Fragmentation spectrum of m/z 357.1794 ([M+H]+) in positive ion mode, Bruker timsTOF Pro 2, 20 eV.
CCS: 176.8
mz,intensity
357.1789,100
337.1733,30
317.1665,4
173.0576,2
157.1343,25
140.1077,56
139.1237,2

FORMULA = C18H23F3N2O2
SMILES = NC(=O)CCC1CCN(C(=O)CCc2ccc(C(F)(F)F)cc2)CC1
